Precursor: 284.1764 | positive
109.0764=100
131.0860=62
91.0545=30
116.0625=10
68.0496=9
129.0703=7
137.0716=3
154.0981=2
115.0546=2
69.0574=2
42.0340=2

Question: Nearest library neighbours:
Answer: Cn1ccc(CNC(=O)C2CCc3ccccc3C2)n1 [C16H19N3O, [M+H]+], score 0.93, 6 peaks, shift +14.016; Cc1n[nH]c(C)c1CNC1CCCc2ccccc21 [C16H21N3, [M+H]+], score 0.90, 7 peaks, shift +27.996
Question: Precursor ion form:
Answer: [M+H]+
Question: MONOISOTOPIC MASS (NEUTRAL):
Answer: 283.1685
Question: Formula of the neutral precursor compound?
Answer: C17H21N3O
Question: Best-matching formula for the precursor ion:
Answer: C17H22N3O+
Question: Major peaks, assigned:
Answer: 131.0860 C10H11+; 116.0625 C9H8+; 109.0764 C6H9N2+; 91.0545 C7H7+; 68.0496 C4H6N+
Question: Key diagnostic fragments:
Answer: 91.0545 = benzyl/tropylium
Question: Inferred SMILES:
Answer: C1CC(NC(=O)Cc2c(C)n[nH]c2C)c2ccc(C)cc21
Question: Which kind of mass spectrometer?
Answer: Orbitrap ID-X
Question: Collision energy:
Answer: 60% (normalized)
